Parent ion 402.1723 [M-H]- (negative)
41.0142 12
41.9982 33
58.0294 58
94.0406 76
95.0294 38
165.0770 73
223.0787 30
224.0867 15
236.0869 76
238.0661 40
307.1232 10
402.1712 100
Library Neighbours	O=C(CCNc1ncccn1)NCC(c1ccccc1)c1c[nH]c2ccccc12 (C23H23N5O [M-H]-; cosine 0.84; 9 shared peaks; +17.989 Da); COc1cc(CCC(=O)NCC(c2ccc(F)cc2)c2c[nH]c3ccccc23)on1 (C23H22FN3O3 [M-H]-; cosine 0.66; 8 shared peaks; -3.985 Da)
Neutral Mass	403.1808
Candidate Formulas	C23H22FN5O (-3.1 ppm), C17H26F5NO4 (+3.4 ppm), C12H27F2N7O4S (-4.3 ppm), C17H29N3O6S (+4.6 ppm); 47 CHNOPSFCl formulas within 5 ppm
Formula	C23H22FN5O
Fragments	236.0869 C16H11FN-; 165.0770 C7H9N4O-; 95.0294 C6H4F-; 94.0406 C4H4N3-; 58.0294 C2H4NO-
Groups	amide, benzene ring, indole, pyrimidine, aryl fluoride
Smiles	O=C(CCNc1ncccn1)NCC(c1ccc(F)cc1)c1c[nH]c2ccccc12
Name	N-(2-(4-fluorophenyl)-2-(1H-indol-3-yl)ethyl)-3-(2-pyrimidinylamino)propanamide
Instrument	Orbitrap ID-X, MSn scans merged into one pseudo-MS2
Collision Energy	merged NCE 20/30/40/60
